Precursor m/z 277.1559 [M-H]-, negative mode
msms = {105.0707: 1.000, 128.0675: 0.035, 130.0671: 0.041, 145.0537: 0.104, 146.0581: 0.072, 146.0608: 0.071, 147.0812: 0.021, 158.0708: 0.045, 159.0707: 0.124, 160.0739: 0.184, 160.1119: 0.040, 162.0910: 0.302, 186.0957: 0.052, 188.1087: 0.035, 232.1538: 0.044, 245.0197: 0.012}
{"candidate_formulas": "C15H22N2O3 (+0.5 ppm), C13H24F2N2S (+1.3 ppm), C10H23ClN6O (+3.6 ppm), C15H25ClF2 (+6.8 ppm); 13 CHNOPSFCl formulas within 10 ppm", "formula": "C15H22N2O3", "fragments": "162.0910 C10H12NO-; 145.0537 C9H7NO-; 105.0707 C8H9-", "smiles": "Cc1ccc(C)c(C(=O)N(CCN(C)C)CC(=O)O)c1", "instrument": "Bruker timsTOF Pro 2", "collision_energy": "40 eV", "ccs": "173.3"}
